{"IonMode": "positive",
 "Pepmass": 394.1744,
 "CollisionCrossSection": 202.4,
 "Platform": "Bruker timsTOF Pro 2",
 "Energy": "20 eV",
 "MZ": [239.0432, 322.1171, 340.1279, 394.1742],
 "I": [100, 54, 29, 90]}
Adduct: [M+H]+
Formula: C20H22F3N3O2
Fragments: 340.1279 C16H17F3N3O2+, 322.1171 C16H15F3N3O+, 239.0432 C11H6F3N2O+
Smiles: O=C(c1ccc(-n2ccc(C(F)(F)F)n2)cc1)N1CCC(OC2CCC2)CC1
